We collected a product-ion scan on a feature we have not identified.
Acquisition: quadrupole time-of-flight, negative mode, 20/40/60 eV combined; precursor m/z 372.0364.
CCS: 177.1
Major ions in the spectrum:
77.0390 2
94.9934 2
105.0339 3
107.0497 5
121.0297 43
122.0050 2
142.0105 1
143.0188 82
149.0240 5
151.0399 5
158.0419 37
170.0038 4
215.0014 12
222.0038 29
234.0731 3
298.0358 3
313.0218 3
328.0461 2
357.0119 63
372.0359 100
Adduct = [M-H]-
Neutral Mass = 373.0432
Precursor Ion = C15H12F2NO6S-
Fragments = 357.0119 C14H9F2NO6S-, 158.0419 C7H6F2NO-, 121.0297 C7H5O2-
Neutral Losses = CH3 (a methyl radical) to 357.0119
Formula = C15H13F2NO6S
Groups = carboxylic acid, methoxy, aniline nitrogen, sulfonamide, benzene ring, aryl fluoride
Smiles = c1c(NS(=O)(=O)c2cc(C(=O)O)ccc2OC)cc(F)c(OC)c1F
